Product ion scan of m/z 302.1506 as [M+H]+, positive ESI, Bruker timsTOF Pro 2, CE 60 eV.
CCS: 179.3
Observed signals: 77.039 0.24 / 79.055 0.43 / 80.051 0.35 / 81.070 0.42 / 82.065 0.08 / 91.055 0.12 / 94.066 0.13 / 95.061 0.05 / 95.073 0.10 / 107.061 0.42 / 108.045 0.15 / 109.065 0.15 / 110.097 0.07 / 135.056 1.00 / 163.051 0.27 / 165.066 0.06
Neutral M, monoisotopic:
301.1426
Elemental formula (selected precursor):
C16H20N3O3+
Key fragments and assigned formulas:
163.051 C8H7N2O2+, 135.056 C7H7N2O+, 109.065 C7H9O+, 107.061 C6H7N2+, 81.070 C6H9+, 80.051 C5H6N+, 79.055 C6H7+, 77.039 C6H5+
Calculated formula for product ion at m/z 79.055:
C6H7+
Single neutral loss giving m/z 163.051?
C8H13NO
Any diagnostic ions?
77.039 = phenyl
Formula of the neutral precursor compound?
C16H19N3O3
What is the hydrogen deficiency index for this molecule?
9
What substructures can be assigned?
amide; lactam; secondary amine; benzene ring; piperidine
Elucidated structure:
O=C1COc2cc(NC(=O)C3CC34CCNCC4)ccc2N1
